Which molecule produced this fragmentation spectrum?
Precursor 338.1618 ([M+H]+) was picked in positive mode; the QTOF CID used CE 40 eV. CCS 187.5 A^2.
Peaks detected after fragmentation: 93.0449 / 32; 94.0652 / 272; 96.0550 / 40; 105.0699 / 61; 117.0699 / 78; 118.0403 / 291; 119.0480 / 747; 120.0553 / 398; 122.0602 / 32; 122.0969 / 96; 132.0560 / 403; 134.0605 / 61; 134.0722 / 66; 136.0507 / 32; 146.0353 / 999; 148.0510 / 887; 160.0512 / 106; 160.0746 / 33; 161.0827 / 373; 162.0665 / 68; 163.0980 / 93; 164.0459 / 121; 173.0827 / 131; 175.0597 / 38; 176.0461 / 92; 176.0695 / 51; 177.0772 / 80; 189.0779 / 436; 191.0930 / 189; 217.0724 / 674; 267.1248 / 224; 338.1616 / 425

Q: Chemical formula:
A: C18H19N5O2
Q: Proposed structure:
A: c1(NC(=O)CN(C)C(=O)c2ccc3nncn3c2)cc(C)ccc1C
